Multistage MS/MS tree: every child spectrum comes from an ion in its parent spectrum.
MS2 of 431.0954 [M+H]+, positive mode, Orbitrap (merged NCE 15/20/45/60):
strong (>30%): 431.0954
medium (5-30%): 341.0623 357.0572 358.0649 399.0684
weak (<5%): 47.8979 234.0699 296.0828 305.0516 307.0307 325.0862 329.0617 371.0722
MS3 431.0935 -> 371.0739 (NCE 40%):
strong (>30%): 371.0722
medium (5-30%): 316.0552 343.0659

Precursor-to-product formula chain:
C20H20ClN4O3S+ -(C2H4O2)-> C18H16ClN4OS+
Q: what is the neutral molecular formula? C20H19ClN4O3S. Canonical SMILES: COC(=O)CC1N=C(c2ccc(Cl)cc2)c2c(sc(CO)c2C)-n2c(C)nnc21.
